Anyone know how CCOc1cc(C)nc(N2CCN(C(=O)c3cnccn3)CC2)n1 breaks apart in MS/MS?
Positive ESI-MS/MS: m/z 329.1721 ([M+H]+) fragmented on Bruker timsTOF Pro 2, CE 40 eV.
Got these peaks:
```text
150.067 | 1000,
152.083 | 982,
79.030 | 329,
107.025 | 319,
176.083 | 286,
301.142 | 285,
106.041 | 230,
109.040 | 108,
258.099 | 98,
178.098 | 93,
180.114 | 86,
329.173 | 82,
283.131 | 75,
193.109 | 69,
214.109 | 67,
84.045 | 65,
175.098 | 45,
218.105 | 41,
132.057 | 40,
311.162 | 29
```
